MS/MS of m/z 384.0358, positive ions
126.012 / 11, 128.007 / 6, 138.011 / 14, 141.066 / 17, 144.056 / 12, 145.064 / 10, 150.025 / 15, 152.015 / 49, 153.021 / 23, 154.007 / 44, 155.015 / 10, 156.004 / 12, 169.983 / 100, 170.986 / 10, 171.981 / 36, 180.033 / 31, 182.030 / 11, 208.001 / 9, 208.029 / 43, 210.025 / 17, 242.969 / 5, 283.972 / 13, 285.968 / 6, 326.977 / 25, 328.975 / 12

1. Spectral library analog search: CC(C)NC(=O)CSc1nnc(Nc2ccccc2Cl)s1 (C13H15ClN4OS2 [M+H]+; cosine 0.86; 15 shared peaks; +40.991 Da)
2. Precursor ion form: [M+H]+
3. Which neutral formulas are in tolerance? C20H12ClFNO2P (+1.8 ppm), C14H14ClN5O2S2 (+2.0 ppm), C12H13ClF6NO2P (+2.2 ppm), C10H11ClF5N3O5 (-5.8 ppm), C8H10ClF4N5O6 (+7.7 ppm); 180 CHNOPSFCl formulas within 10 ppm
4. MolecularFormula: C14H14ClN5O2S2
5. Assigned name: 1-[2-({5-[(2-chlorophenyl)amino]-1,3,4-thiadiazol-2-yl}sulfanyl)acetyl]-3-(prop-2-en-1-yl)urea
6. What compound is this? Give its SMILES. C=CCNC(=O)NC(=O)CSc1nnc(Nc2ccccc2Cl)s1
7. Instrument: Bruker timsTOF Pro 2
8. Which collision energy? 40 eV
9. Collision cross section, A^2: 189.6
